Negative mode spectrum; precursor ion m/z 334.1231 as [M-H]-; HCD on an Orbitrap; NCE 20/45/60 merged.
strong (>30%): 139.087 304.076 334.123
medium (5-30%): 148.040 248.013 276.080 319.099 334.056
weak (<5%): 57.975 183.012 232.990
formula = C16H21N3O3S
smiles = CCC(CC)C(=O)Nc1nnc(-c2ccc(OC)c(OC)c2)s1
name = N-[5-(3,4-dimethoxyphenyl)-1,3,4-thiadiazol-2-yl]-2-ethylbutanamide
